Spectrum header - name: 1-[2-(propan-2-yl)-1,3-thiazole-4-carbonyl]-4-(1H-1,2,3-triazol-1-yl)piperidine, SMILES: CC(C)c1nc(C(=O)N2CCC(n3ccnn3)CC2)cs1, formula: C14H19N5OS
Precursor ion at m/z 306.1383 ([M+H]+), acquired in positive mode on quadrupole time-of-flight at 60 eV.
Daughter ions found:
INTENSE (30-100%)	83.991 [C3H2NS+] 126.038 [C6H8NS+] 154.033 [C7H8NOS+]
MODERATE (5-30%)	82.066 [C5H8N+] 84.975
FAINT (0-5%)	99.027 136.022 [C7H6NS+]
